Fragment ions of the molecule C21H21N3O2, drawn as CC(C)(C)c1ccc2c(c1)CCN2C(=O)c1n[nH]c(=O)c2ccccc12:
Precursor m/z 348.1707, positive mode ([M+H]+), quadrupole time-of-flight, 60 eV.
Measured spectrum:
mz,intensity,formula
90.0343,100,
117.0450,44,C7H5N2+
118.0656,7,C8H8N+
120.0810,12,C8H10N+
128.0496,5,C9H6N+
132.0815,4,
145.0399,48,C8H5N2O+
145.0894,6,C10H11N+
146.0604,2,C9H8NO+
160.1124,44,C11H14N+
176.1434,7,C12H18N+
